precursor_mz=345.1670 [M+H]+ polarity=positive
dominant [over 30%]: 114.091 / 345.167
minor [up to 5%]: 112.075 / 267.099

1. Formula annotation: C16H20N6O3
2. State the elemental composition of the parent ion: C16H21N6O3+
3. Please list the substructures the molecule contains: amide; tertiary amine; pyridine; morpholine; pyrazole
4. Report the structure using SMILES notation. NC(=O)c1ccc(C(=O)Nc2cnn(CCN3CCOCC3)c2)nc1
5. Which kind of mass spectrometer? Orbitrap ID-X
6. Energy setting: NCE 20
